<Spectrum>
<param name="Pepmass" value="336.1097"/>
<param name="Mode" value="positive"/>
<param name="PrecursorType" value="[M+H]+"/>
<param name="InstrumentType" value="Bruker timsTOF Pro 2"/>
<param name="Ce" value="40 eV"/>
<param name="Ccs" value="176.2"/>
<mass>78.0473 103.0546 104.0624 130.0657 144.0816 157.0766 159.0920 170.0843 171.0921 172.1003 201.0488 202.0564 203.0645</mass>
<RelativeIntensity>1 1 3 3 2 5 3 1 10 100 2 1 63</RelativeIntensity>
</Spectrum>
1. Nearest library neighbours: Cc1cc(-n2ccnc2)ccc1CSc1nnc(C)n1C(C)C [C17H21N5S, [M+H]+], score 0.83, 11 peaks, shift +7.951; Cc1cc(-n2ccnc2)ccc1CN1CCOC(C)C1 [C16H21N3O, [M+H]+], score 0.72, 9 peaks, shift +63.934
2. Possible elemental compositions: C9H15ClFN9O2 (+0.9 ppm), C15H15F2N5S (+2.4 ppm), C14H20ClF2N3S (-3.1 ppm), C8H16F3N5O6 (-8.5 ppm), C10H18N5O6P (+8.8 ppm); 70 CHNOPSFCl formulas within 10 ppm
3. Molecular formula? C15H15F2N5S
4. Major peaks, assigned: 203.0645 C11H11N2S+; 171.0921 C11H11N2+; 157.0766 C10H9N2+
5. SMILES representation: Cc1cc(-n2ccnc2)ccc1CSc1nnc(C(F)F)n1C
